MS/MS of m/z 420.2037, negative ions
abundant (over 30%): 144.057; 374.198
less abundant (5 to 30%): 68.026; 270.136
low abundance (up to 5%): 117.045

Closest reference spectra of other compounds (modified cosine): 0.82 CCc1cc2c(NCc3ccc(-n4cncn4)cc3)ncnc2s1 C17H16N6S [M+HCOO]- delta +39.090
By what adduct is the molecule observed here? [M+HCOO]-
Composition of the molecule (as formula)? C22H25N5O
The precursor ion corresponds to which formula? C23H26N5O3-
What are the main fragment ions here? 374.198 C22H24N5O-, 144.057 C8H6N3-, 68.026 C2H2N3-
Loss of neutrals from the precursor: CH2O2 (formic acid from the adduct) to 374.198
Structure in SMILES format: O=C(NCC1CCN(CCc2ccccc2)C1)c1cccc(-n2cncn2)c1
Instrument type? Bruker timsTOF Pro 2
Which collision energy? stepped 20/40/60 eV
CCS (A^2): 206.5
